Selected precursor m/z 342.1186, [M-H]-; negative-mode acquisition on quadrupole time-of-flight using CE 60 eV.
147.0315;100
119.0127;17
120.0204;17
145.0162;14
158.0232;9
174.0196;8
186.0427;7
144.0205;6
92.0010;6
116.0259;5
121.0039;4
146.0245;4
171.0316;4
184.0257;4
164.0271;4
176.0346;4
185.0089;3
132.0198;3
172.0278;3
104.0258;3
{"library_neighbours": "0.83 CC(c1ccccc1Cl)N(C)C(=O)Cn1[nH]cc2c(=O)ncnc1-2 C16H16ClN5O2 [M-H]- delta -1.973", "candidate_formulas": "C14H16F3N5O2 (+0.8 ppm), C16H20ClF2N3O (-1.2 ppm), C12H21F3N3O3P (-4.0 ppm), C14H21F4NO2S (+8.6 ppm), C12H24ClFN3O3P (+9.0 ppm); 59 CHNOPSFCl formulas within 10 ppm", "formula": "C14H16F3N5O2", "fragments": "184.0257 C8H2N5O-; 147.0315 C6H3N4O-; 120.0204 C5H2N3O-", "smiles": "O=C(Cn1[nH]cc2c(=O)ncnc1-2)N(CC(F)(F)F)C1CCCC1"}
